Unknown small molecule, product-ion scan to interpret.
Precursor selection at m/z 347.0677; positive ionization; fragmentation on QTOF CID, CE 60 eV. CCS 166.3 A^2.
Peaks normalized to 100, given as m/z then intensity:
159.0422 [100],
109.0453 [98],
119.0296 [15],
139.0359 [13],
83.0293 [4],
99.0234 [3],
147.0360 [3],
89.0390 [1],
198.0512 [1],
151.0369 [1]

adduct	[M+H]+
formula	C14H13F3N2O3S
smiles	O=S(=O)(Cc1ccc(C(F)(F)F)cc1)Cc1noc(C2CC2)n1
